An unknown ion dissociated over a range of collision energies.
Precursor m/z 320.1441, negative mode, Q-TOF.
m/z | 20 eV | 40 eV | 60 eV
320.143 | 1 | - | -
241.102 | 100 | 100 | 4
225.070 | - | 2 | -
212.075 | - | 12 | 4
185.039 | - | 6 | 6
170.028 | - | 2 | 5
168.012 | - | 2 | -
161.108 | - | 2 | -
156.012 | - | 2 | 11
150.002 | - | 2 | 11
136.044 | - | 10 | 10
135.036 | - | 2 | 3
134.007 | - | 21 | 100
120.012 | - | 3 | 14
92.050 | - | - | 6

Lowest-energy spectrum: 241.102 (C11H17N2O2S-) on top. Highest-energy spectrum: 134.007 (C7H4NS-) on top.
Adduct: [M-H]-
Fragments: 241.102 C11H17N2O2S-; 212.075 C10H14NO2S-; 156.012 C6H6NO2S-; 150.002 C7H4NOS-; 134.007 C7H4NS-; 120.012 C3H6NO2S-
Formula: C16H23N3O2S
Name: N-tert-butyl-2-({[(1H-pyrrol-2-yl)methyl]amino}methyl)benzene-1-sulfonamide
Smiles: CC(C)(C)NS(=O)(=O)c1ccccc1CNCc1ccc[nH]1
